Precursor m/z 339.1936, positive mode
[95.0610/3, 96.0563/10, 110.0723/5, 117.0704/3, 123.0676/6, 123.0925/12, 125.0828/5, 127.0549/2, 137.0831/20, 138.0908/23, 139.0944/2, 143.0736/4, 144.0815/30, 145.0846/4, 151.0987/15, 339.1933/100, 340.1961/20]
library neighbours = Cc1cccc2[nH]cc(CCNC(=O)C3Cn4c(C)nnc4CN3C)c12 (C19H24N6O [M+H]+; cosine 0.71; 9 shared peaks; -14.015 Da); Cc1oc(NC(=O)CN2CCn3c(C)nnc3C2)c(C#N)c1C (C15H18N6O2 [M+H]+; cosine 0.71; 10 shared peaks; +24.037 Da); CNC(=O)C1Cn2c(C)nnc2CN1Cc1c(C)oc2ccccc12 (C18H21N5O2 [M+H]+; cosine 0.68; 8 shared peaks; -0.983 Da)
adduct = [M+H]+
candidate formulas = C18H22N6O (+2.4 ppm), C19H27FO4 (-8.9 ppm), C11H27N6O4P (+9.4 ppm); 35 CHNOPSFCl formulas within 10 ppm
formula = C18H22N6O
fragments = 151.0987 C7H11N4+; 144.0815 C10H10N+; 137.0831 C6H9N4+; 123.0925 C7H11N2+; 96.0563 C4H6N3+
name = N-[2-(1H-indol-3-yl)ethyl]-2-{3-methyl-5H,6H,7H,8H-[1,2,4]triazolo[4,3-a]pyrazin-7-yl}acetamide
smiles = Cc1nnc2n1CCN(CC(=O)NCCc1c[nH]c3ccccc13)C2
instrument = Bruker timsTOF Pro 2
collision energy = 20/40/60 eV combined
ccs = 169.8
